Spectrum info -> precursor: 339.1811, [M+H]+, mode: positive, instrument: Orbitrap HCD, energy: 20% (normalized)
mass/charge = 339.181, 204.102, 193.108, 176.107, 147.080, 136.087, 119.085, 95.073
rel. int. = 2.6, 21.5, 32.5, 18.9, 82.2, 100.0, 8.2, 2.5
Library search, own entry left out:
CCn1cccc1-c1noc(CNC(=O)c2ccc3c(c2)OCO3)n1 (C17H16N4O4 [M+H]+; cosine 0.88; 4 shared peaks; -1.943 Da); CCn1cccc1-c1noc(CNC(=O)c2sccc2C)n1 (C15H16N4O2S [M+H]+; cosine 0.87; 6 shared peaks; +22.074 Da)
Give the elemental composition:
C19H22N4O2
MS2 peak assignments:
193.108 C9H13N4O+; 176.107 C11H14NO+; 147.080 C10H11O+; 136.087 C7H10N3+; 119.085 C9H11+
Loss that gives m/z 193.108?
C10H10O
Hydrogen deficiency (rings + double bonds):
11
Suggested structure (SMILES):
CCn1cccc1-c1noc(CNC(=O)CCc2cccc(C)c2)n1
